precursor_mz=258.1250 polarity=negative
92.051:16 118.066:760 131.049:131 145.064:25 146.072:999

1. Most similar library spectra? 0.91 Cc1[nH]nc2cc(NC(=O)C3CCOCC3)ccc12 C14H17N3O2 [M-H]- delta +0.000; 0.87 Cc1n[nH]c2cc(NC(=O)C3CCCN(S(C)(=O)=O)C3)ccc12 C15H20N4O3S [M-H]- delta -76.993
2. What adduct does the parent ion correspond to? [M-H]-
3. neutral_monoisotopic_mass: 259.1321
4. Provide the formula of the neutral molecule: C14H17N3O2
5. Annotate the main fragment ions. 146.072 C8H8N3-
6. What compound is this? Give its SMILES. c12ccc(NC(=O)C3(O)CCCC3)cc1[nH]nc2C
7. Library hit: 1-hydroxy-N-(3-methyl-1H-indazol-6-yl)cyclopentane-1-carboxamide
8. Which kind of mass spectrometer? Bruker timsTOF Pro 2
9. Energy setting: 40 eV
